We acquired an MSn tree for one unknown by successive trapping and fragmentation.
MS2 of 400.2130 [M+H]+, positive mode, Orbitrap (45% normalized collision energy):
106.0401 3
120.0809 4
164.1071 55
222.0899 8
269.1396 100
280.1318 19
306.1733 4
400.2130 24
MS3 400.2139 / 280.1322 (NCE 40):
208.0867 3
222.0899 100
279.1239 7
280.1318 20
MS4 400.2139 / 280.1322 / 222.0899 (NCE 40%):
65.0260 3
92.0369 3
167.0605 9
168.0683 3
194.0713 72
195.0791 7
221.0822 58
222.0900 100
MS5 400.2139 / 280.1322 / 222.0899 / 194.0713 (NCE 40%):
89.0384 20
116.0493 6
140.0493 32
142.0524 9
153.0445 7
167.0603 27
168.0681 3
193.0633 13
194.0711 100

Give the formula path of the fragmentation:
C24H26N5O+, minus C8H10N gives C16H16N4O+, minus C3H6O gives C13H10N4+, minus CH2N gives C12H8N3+
formula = C24H25N5O
smiles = Cc1cc(C)cc(Nc2c(-c3ccc(N4CCOCC4)cc3)nc3cnccn23)c1
name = N-(3,5-DIMETHYLPHENYL)-2-[4-(MORPHOLIN-4-YL)PHENYL]IMIDAZO[1,2-A]PYRAZIN-3-AMINE
